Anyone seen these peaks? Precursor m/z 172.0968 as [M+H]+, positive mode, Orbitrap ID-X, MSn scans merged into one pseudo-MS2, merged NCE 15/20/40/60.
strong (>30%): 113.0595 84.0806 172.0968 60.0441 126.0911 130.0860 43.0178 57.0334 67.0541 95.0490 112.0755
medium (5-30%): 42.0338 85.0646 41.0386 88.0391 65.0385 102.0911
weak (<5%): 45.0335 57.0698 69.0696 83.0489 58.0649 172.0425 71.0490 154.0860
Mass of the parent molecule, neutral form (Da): 171.0895
Molecular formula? C8H13NO3
Which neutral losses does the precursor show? C2H2O (ketene) to 130.0860, CH2O2 (formic acid (or H2O + CO)) to 126.0911
Molecular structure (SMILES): C1(C(C)(NC(C)=O)C(=O)O)CC1
